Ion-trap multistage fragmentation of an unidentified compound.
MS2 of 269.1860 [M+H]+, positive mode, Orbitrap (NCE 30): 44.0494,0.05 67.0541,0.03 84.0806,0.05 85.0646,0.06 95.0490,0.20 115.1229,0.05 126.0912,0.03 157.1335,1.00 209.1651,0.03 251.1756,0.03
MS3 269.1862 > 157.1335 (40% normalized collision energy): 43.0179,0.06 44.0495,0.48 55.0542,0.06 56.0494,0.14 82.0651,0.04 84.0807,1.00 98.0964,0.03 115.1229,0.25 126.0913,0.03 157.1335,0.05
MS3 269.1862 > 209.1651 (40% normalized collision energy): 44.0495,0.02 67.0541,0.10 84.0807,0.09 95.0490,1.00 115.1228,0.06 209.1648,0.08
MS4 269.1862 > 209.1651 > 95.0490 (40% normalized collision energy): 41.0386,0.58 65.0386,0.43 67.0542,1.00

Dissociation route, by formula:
C14H25N2O3+ -(C6H8O2)-> C8H17N2O+
C14H25N2O3+ -(C2H4O2)-> C12H21N2O+ -(C6H14N2)-> C6H7O+
- Molecular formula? C14H24N2O3
- Translate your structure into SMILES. CC(=O)N1CCC(CN(C)C(=O)C2(O)CCCC2)C1
